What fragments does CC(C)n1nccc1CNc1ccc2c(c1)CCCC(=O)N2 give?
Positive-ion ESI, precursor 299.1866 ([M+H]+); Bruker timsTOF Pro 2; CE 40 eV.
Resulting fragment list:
176.0951 100 C10H12N2O+
177.1027 49 C10H13N2O+
147.0923 44 C9H11N2+
203.1188 28
121.0769 27 C7H9N2+
256.1329 27 C14H16N4O+
81.0456 22 C4H5N2+
132.0813 21 C9H10N+
159.0926 17 C10H11N2+
189.1033 15 C11H13N2O+
175.0875 7 C10H11N2O+
201.1142 7 C11H13N4+
218.1417 5
255.1257 4 C14H15N4O+
212.1192 4 C13H14N3+
147.0560 4 C8H7N2O+
CCS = 180.7
